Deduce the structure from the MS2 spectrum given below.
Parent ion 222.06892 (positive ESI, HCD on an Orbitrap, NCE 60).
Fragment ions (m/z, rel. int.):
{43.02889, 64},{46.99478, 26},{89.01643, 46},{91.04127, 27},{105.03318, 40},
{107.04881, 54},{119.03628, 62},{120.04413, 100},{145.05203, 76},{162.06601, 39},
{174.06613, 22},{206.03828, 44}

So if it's [M+H]+, the molecule itself is 222.06892 - 1.0073 = 221.0616 Da.
With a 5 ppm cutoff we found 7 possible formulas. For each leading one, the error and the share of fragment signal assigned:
C7H9F2N3O3 +2.0 ppm, 24%
C10H11N3OS -2.9 ppm, 100%
C5H11F4N3S +3.0 ppm, 23%
C12H12ClNO +4.1 ppm, 60%
C11H12NO2P +4.9 ppm, 60%
m/z 206.03828: C9H8N3OS+ (C10H11N3OS); unassigned (C12H12ClNO).
Of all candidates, C10H11N3OS explains the product ions best (-2.9 ppm, RDBE 7).
Breaking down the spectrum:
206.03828 C9H8N3OS+, loss of CH4
162.06601 C8H8N3O+, loss of C2H4S
107.04881 C7H7O+, loss of C3H5N3S
105.03318 C7H5O+, loss of C3H7N3S
46.99478 CH3S+, loss of C9H9N3O
This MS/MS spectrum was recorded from COc1ccccc1-c1nc(SC)n[nH]1, which has the formula C10H11N3OS.
